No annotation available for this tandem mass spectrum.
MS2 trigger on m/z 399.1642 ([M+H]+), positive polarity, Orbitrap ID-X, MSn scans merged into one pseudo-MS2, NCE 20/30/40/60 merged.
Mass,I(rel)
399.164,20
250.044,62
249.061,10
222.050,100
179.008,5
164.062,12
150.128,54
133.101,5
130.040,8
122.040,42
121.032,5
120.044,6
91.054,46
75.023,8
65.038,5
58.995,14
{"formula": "C21H23FN4OS", "smiles": "CC(CCc1ccccc1)NC(=O)C(C)Sc1n[nH]c(-c2ccccc2F)n1"}
